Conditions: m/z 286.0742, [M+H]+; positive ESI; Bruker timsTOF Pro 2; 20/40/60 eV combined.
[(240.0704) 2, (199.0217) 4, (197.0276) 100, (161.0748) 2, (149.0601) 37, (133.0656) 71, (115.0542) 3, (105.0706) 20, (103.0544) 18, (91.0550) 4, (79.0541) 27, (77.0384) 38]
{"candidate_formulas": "C12H15NO5S (-0.6 ppm), C13H16FNOS2 (+4.2 ppm), C9H14ClF2N3O3 (-7.9 ppm), C10H14F3NO3S (+8.0 ppm); 34 CHNOPSFCl formulas within 10 ppm", "formula": "C12H15NO5S", "fragments": "197.0276 C9H9O3S+, 133.0656 C9H9O+, 115.0542 C9H7+, 105.0706 C8H9+, 103.0544 C8H7+, 91.0550 C7H7+, 79.0541 C6H7+, 77.0384 C6H5+", "groups": "carboxylic acid; sulfonamide; benzene ring", "smiles": "CC1Cc2cc(S(=O)(=O)N(C)CC(=O)O)ccc2O1"}
